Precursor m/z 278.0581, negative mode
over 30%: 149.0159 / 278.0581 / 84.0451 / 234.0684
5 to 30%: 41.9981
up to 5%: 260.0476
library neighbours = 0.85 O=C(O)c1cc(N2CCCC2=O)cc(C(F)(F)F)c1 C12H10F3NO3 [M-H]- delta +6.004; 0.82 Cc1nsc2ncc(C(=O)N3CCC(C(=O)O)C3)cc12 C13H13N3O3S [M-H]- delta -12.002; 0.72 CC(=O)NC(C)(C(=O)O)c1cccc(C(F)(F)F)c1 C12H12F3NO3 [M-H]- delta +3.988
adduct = [M-H]-
formula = C14H14ClNO3
precursor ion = C14H13ClNO3-
diagnostic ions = 41.9981 = cyanate
groups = carboxylic acid, amide, benzene ring, aryl chloride
smiles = C1CC(NC(=O)C2CC2C(=O)O)c2cccc(Cl)c21
instrument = Orbitrap ID-X, MSn scans merged into one pseudo-MS2
collision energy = stepped or merged NCE 20/30/40/60
